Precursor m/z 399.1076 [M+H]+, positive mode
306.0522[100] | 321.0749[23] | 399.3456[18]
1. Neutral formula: C21H18O8
2. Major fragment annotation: 321.0749 C19H13O5+; 306.0522 C18H10O5+
3. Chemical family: Benzenoids > Naphthacenes
4. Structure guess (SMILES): COc1cccc2c1C(=O)c1c(O)c3c(c(O)c1C2=O)CC(O)(C(C)=O)CC3O
5. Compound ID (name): Daunomycinone
6. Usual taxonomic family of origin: Streptomycetaceae
7. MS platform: Orbitrap ID-X
8. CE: 60% (normalized)
